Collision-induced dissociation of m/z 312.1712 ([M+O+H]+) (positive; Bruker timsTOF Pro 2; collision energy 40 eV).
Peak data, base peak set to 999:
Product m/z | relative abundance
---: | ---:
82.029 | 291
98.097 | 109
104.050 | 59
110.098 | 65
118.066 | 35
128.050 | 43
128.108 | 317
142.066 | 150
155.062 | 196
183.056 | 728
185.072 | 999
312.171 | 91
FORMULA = C18H21N3O
SMILES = Cc1nc(-c2ccccc2)ccc1C(=O)N1CCC(CN)C1
